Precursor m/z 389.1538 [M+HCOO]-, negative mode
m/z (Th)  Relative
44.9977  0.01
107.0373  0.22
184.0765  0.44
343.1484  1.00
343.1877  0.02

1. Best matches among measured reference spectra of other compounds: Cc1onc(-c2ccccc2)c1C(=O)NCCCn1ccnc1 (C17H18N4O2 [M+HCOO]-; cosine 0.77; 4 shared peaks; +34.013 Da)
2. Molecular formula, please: C19H24N2O2S
3. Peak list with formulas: 343.1484 C19H23N2O2S-; 184.0765 C12H10NO-; 107.0373 C6H5NO-
4. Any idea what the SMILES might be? CC(C)OCCCNC(=S)Nc1ccc(Oc2ccccc2)cc1
5. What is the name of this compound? 1-(4-phenoxyphenyl)-3-[3-(propan-2-yloxy)propyl]thiourea
6. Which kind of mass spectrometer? Orbitrap ID-X, MSn scans merged into one pseudo-MS2
7. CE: NCE 15/20/40/60 merged
